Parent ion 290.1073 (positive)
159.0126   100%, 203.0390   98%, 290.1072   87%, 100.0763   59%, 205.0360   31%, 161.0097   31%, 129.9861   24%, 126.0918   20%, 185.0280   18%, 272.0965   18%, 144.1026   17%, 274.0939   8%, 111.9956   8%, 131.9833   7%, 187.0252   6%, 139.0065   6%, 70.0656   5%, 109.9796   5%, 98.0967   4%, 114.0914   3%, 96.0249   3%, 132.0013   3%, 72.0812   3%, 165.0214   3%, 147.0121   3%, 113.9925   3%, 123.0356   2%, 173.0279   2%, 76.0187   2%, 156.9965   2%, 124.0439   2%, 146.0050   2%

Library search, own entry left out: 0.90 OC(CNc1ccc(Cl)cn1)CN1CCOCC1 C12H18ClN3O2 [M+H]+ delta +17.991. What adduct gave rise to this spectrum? [M+H]+. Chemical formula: C12H17ClFN3O2. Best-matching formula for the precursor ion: C12H18ClFN3O2+. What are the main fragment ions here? 203.0390 C8H9ClFN2O+, 159.0126 C6H5ClFN2+, 100.0763 C5H10NO+. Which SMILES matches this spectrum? OC(CNc1ncc(Cl)cc1F)CN1CCOCC1. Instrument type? Bruker timsTOF Pro 2. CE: 20/40/60 eV combined. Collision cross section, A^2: 162.3.
